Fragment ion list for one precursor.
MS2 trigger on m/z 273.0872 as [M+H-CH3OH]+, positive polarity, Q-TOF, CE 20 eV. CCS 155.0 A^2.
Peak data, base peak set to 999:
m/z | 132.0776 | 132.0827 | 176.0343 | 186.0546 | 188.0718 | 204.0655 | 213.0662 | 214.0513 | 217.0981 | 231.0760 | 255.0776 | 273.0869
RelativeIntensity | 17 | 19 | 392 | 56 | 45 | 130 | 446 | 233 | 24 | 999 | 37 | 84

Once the [M+H-CH3OH]+ adduct is accounted for, M = 273.0872 + 31.0189 = 304.1061 Da.
50 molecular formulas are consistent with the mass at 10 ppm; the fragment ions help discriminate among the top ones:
C15H16N2O5 +0.7 ppm, 100%
C10H17ClN6O3 +3.5 ppm, 100%
C9H17N6O4P +4.1 ppm, 100%
C10H16F4N2O4 +5.0 ppm, 100%
Parsimony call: C15H16N2O5 (+0.7 ppm, RDBE 9) beats C10H17ClN6O3, which covers the fragments equally but needs more heteroatom kinds.
Given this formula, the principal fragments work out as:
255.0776 C14H11N2O3+, loss of water (H2O)
231.0760 C12H11N2O3+, loss of C2H2O
213.0662 C12H9N2O2+, loss of C2H4O2
176.0343 C9H6NO3+, loss of C5H7NO
Observed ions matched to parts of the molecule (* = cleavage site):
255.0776 *Cc1cc(NC(=O)c2oc(C)nc2C)cc(C(*)=O)c1
213.0662 *c1cc(*)cc(NC(=O)c2oc(C)nc2C)c1
176.0343 *Cc1cc(NC(*)=O)cc(C(=O)O)c1
Formula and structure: C15H16N2O5; COCc1cc(NC(=O)c2oc(C)nc2C)cc(C(=O)O)c1
